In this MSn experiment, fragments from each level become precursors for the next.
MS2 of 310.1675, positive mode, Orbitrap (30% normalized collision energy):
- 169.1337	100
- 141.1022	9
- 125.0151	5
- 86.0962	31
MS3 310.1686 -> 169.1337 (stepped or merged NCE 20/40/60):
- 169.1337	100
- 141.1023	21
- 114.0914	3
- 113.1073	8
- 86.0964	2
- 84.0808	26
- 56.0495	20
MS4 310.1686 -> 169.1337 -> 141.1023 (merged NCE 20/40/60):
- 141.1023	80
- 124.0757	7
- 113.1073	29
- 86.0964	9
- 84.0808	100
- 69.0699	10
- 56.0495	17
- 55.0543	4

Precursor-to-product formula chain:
C16H25ClN3O+ -(C7H8ClN)-> C9H17N2O+ -(C2H4)-> C7H13N2O+
1. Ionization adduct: [M+H]+
2. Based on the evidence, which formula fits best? C16H24ClN3O
3. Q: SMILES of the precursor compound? NC(CCNCc1ccc(Cl)cc1)C(=O)N1CCCCC1
